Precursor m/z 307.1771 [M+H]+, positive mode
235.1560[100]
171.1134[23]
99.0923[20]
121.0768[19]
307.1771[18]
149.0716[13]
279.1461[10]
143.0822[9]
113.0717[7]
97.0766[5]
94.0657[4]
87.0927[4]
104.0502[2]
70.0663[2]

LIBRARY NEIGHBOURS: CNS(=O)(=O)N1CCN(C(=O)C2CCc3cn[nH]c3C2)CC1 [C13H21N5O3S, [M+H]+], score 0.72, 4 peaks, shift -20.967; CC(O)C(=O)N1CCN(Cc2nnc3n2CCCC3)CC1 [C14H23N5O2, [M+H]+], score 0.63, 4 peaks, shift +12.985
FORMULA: C15H22N4O3
SMILES: CCOC(=O)N1CCN(C(=O)C2CCc3cncn3C2)CC1
NAME: ethyl 4-{5H,6H,7H,8H-imidazo[1,5-a]pyridine-6-carbonyl}piperazine-1-carboxylate
INSTRUMENT: Bruker timsTOF Pro 2
COLLISION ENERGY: 40 eV
CCS: 177.1
